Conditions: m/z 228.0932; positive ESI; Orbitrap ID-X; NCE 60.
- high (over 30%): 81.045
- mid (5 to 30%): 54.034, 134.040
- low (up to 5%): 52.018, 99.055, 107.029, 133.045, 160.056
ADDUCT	[M+H]+
FORMULA	C13H10FN3
FRAGMENTS	134.040 C8H5FN+; 81.045 C4H5N2+
NAME	osilodrostat
SMILES	N#Cc1ccc(C2CCc3cncn32)c(F)c1
